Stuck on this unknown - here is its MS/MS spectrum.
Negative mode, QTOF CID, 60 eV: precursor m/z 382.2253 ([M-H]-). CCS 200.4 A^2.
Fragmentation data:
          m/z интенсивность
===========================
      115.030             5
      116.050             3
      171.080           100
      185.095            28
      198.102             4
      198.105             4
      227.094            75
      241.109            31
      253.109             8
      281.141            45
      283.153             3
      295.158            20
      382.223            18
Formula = C21H29N5O2
Smiles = n1c(-c2ccc(C(=O)N3CCCC(CN4CCOCC4)C3)cc2)n[nH]c1CC
Name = 4-{[(3R)-1-[4-(5-ethyl-1H-1,2,4-triazol-3-yl)benzoyl]piperidin-3-yl]methyl}morpholine
